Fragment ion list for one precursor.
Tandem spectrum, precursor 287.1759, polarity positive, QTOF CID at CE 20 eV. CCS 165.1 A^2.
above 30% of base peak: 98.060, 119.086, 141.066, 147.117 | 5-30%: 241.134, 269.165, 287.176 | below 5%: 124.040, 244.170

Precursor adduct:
[M+H]+
What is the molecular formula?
C17H22N2O2
Structure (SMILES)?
Cc1cc(C)cc(CC(C)N2C(=O)NC3(CCC3)C2=O)c1
